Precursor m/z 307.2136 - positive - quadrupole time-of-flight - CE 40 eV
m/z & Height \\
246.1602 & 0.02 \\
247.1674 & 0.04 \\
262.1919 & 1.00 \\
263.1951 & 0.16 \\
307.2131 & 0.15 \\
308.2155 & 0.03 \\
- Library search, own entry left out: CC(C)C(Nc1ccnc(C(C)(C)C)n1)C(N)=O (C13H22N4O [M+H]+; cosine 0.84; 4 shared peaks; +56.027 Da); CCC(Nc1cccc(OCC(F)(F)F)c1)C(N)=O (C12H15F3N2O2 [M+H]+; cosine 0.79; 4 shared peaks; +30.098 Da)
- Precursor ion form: [M+H]+
- MONOISOTOPIC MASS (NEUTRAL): 306.2056
- Which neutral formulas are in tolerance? C9H26N10S (+0.2 ppm), C16H26N4O2 (+2.4 ppm), C16H34OS2 (+4.0 ppm), C11H24F2N8 (-9.4 ppm); 11 CHNOPSFCl formulas within 10 ppm
- Top-ranked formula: C16H26N4O2
- Fragment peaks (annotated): 262.1919 C15H24N3O+
- Inferred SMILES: CC(C)c1cc(N2CCCC(O)(C(N)=O)C2)nc(C(C)C)n1
